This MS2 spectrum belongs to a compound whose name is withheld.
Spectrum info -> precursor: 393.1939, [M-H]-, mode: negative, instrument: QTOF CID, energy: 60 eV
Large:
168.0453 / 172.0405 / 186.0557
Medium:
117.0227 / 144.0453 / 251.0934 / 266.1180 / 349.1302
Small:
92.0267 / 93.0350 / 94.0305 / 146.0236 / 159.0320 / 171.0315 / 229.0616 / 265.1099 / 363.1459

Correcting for [M-H]-, the parent compound comes out at 393.1939 + 1.0073 = 394.2012 Da.
We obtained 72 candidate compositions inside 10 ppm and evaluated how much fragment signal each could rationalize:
C15H26N10OS 0.0 ppm, 92%
C22H26N4O3 +1.7 ppm, 100%
C20H31N2O4P -2.5 ppm, 97%
Fragment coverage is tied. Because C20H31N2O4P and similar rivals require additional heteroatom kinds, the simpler C22H26N4O3 is chosen (+1.7 ppm; RDBE 12).
Peak-by-peak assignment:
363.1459 C20H19N4O3-, loss of C2H6
349.1302 C19H17N4O3-, loss of C3H8
186.0557 C11H8NO2-, loss of C11H17N3O
172.0405 C10H6NO2-, loss of C12H19N3O
168.0453 C11H6NO-, loss of C11H19N3O2
144.0453 C9H6NO-, loss of C13H19N3O2
Substructure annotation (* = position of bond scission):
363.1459 *Oc1cc2c(c3[nH]c(C(=O)NCc4ccc(N(C)C)nc4)cc13)OC(C)C2
186.0557 *Oc1cc2c(c3[nH]c(*)cc13)OC(C)C2
168.0453 *c1cc2c(*)cc3c(c2[nH]1)OC(C)C3
Output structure CCOc1cc2c(c3[nH]c(C(=O)NCc4ccc(N(C)C)nc4)cc13)OC(C)C2, formula C22H26N4O3.
The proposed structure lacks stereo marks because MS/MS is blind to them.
